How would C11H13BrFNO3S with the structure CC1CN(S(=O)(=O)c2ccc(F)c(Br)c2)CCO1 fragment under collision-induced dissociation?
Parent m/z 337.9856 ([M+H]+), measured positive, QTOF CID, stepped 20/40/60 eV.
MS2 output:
70.065 14 C4H8N+
84.081 8 C5H10N+
86.060 5 C4H8NO+
94.022 12 C6H3F+
94.025 2
94.030 4
101.084 100 C5H11NO+
116.071 10
172.941 42 C6H3BrF+
192.914 4 C5H3BrFS+
200.947 15
236.901 15
279.946 31 C8H8BrFNO2S+
337.987 60 C11H14BrFNO3S+
Collision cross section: 160.5
